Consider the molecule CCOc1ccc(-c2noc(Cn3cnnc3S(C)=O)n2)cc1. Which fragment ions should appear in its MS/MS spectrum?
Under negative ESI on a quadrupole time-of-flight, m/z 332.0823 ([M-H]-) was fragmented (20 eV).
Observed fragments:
major (30-100%)	93.021, 130.008 [C3H4N3OS-], 216.078, 240.053 [C11H6N5O2-]
moderate (5-30%)	114.985, 118.030, 172.052, 332.082 [C14H14N5O3S-]
